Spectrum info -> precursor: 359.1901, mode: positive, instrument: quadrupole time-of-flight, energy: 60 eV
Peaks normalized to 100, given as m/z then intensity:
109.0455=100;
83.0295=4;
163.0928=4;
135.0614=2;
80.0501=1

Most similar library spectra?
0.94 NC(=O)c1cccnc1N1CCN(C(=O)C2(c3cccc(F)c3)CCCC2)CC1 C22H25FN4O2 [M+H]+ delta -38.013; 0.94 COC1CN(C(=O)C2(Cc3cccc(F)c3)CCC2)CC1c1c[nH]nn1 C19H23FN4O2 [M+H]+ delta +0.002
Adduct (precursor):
[M+H]+
Formulas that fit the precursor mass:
C15H31FO6S (+0.8 ppm), C10H25F2N8O2P (+6.2 ppm), C19H23FN4O2 (+6.5 ppm), C15H32ClFN2O2S (-8.0 ppm); 55 CHNOPSFCl formulas within 10 ppm
Formula:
C19H23FN4O2
Top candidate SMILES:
COC1CN(C(=O)C2(c3cccc(F)c3)CCCC2)CC1c1c[nH]nn1
